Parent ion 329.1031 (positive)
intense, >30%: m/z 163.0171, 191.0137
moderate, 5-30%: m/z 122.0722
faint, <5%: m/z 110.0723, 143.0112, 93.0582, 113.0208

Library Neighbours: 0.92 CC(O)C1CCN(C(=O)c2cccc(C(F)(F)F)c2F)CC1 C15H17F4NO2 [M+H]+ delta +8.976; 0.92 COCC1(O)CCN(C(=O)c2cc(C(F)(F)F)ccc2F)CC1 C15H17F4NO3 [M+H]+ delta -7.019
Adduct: [M+H]+
Formula: C14H12F4N4O
Fragments: 163.0171 C7H3F4+
Rdbe: 9
Smiles: C(=O)(NCc1nnc2n1CCC2)c1ccc(F)c(C(F)(F)F)c1
Instrument: Bruker timsTOF Pro 2
Collision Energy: 60 eV
Ccs: 175.4
